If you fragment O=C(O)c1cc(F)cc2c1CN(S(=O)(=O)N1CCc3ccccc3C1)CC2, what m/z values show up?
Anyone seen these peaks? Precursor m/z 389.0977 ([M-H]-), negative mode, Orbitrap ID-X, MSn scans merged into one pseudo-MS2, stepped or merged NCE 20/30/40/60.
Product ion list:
peak_mz,int
63.962,78
64.970,56
95.030,11
101.040,10
109.046,20
121.046,100
128.051,7
137.041,5
148.057,43
150.072,11
165.035,32
192.046,15
196.043,60
214.034,28
345.107,11
389.097,32
